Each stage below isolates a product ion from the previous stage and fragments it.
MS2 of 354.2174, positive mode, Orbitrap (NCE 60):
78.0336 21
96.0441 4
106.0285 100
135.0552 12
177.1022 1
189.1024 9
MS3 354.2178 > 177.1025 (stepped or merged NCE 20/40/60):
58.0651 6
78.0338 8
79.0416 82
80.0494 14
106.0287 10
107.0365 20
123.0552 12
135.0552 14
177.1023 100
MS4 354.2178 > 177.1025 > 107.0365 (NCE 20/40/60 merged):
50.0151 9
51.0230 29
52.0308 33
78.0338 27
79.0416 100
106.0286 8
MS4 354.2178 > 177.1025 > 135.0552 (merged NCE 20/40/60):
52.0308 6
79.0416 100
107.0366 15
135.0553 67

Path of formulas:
C21H28N3O2+ -(C11H15NO)-> C10H13N2O+ -(C4H8N)-> C6H5NO+
C21H28N3O2+ -(C11H15NO)-> C10H13N2O+ -(C3H6)-> C7H7N2O+
Which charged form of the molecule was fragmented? [M+H]+
Anyone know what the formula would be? C21H27N3O2
Please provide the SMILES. C1CC(NCCOc2cc(C)ccc2C)CCN1C(=O)c1ccncc1
